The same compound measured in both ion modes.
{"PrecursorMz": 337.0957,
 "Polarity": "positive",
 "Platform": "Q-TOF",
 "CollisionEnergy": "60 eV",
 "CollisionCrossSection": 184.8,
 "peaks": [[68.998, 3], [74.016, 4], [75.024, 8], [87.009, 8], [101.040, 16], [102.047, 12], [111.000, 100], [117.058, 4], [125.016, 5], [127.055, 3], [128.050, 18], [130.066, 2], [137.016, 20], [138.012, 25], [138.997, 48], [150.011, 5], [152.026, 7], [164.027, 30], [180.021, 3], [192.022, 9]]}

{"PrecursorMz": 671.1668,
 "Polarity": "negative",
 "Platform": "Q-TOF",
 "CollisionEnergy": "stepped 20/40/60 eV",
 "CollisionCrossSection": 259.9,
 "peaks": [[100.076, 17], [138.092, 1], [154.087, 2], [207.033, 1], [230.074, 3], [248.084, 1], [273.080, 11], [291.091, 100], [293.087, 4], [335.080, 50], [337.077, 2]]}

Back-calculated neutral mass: 336.0884 from 337.0957 as [M+H]+, 336.0870 from 671.1668 as [2M-H]-.
FORMULA: C16H17ClN2O4
FRAGMENTS: from the [2M-H]- precursor, 335.080 C16H16ClN2O4-; 291.091 C15H16ClN2O2-; 273.080 C15H14ClN2O-; 100.076 C5H10NO-
NAME: 2-({[3-(4-chlorophenyl)-1,2-oxazol-5-yl]methyl}carbamoyl)-3-methylbutanoic acid
SMILES: CC(C)C(C(=O)O)C(=O)NCc1cc(-c2ccc(Cl)cc2)no1
